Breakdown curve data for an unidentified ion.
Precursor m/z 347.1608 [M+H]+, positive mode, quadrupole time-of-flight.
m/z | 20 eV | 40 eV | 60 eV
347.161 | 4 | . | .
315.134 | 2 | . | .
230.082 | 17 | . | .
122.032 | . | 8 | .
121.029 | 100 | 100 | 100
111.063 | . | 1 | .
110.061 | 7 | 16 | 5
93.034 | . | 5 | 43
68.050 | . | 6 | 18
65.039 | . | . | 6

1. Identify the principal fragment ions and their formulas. 230.082 C13H12NO3+, 121.029 C7H5O2+, 110.061 C6H8NO+, 93.034 C6H5O+, 68.050 C4H6N+
2. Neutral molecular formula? C18H22N2O5
3. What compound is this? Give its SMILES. COC(=O)CCN(C)C(=O)c1ccc(OCc2c(C)noc2C)cc1
4. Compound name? methyl 3-(1-{4-[(3,5-dimethyl-1,2-oxazol-4-yl)methoxy]phenyl}-N-methylformamido)propanoate
